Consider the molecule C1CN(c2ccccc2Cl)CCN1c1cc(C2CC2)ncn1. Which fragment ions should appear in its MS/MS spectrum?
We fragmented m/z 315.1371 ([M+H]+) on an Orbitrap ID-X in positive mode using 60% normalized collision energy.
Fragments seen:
65.0385(5)
67.0541(5)
68.0494(5)
94.0650(7)
108.0807(19)
117.0572(7)
118.0651(26)
119.0729(10)
121.0760(59)
133.0760(4)
134.0838(16)
135.0916(63)
138.0105(15)
148.0869(13)
154.0418(11)
160.0869(9)
162.1026(100)
195.0684(5)
271.1005(4)
315.1371(20)
